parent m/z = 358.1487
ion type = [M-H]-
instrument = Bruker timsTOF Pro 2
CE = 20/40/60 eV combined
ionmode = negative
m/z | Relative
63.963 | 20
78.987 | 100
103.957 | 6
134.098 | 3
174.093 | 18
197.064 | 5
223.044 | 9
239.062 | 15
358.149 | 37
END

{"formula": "C20H25NO3S", "groups": "amide, sulfone, benzene ring", "smiles": "Cc1ccc(C)c(CS(=O)(=O)CC(=O)Nc2cccc(C(C)C)c2)c1"}
